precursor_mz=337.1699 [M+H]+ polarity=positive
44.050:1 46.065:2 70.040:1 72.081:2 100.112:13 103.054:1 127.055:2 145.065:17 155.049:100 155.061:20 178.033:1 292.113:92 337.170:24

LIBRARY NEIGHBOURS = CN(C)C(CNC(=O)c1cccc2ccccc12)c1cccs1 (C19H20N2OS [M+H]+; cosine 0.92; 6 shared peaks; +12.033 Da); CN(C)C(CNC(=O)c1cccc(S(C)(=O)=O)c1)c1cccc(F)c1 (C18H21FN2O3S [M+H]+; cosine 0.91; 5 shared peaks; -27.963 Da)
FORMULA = C21H21FN2O
PRECURSOR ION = C21H22FN2O+
FRAGMENTS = 292.113 C19H15FNO+; 155.049 C11H7O+
GROUPS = amide, tertiary amine, benzene ring, aryl fluoride
SMILES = CN(C)C(CNC(=O)c1ccc2ccccc2c1)c1ccc(F)cc1
INSTRUMENT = Orbitrap ID-X
COLLISION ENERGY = NCE 15/20/30/60 merged
